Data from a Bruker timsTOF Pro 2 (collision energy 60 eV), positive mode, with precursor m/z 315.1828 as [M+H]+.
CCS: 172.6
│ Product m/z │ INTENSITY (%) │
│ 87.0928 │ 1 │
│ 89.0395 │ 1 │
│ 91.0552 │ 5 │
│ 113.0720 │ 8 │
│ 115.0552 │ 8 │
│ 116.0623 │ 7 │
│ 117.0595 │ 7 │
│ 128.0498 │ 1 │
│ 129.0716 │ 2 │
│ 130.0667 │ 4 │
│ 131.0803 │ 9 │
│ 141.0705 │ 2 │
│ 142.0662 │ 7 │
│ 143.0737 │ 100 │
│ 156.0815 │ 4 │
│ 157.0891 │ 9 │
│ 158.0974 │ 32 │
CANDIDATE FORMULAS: C16H27ClN2O2 (-1.9 ppm), C17H22N4O2 (+4.0 ppm), C9H27ClN8S (-4.0 ppm), C22H22N2 (-8.8 ppm), C14H28F2O3S (+8.9 ppm); 26 CHNOPSFCl formulas within 10 ppm
FORMULA: C17H22N4O2
PRECURSOR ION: C17H23N4O2+
FRAGMENTS: 158.0974 C11H12N+, 157.0891 C11H11N+, 143.0737 C10H9N+
SMILES: Cc1ccc2c(CCNC(=O)N3CCNC(=O)C3C)c[nH]c2c1
